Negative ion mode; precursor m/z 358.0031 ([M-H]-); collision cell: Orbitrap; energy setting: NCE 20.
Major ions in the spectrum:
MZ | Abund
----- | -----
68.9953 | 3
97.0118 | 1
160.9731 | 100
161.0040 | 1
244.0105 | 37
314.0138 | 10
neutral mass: 359.0109
precursor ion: C11H11F3NO5S2-
fragments: 314.0138 C10H11F3NO3S2-; 244.0105 C9H10NO3S2-; 160.9731 C5H5O2S2-
neutral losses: CO2 (carbon dioxide) to 314.0138
formula: C11H12F3NO5S2
rdbe: 5
groups: carboxylic acid; alcohol; sulfonamide; pyrrolidine; thiophene; trifluoromethyl
smiles: Cc1csc(C(=O)O)c1S(=O)(=O)N1CCC(O)(C(F)(F)F)C1
